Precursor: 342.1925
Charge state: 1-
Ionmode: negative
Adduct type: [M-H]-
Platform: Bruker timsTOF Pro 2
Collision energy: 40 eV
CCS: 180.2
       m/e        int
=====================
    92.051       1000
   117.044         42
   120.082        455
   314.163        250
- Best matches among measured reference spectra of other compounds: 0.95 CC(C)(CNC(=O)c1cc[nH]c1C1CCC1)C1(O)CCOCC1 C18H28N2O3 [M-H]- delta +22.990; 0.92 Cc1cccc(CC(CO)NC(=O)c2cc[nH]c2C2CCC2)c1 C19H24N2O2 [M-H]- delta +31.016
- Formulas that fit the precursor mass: C18H33NOS2 (-1.7 ppm), C18H25N5O2 (-3.1 ppm), C10H26FN7O5 (+5.3 ppm), C21H29NOS (+8.1 ppm); 28 CHNOPSFCl formulas within 10 ppm
- What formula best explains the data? C18H25N5O2
- Ion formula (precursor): C18H24N5O2-
- Top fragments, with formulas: 314.163 C16H20N5O2-, 120.082 C8H10N-, 117.044 C7H5N2-, 92.051 C6H6N-
- Detected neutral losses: C2H4 (ethylene) to 314.163
- Number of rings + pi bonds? 9
- Which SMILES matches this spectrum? Cn1cnnc1C1CC(O)C(CNC(=O)c2cc[nH]c2C2CCC2)C1
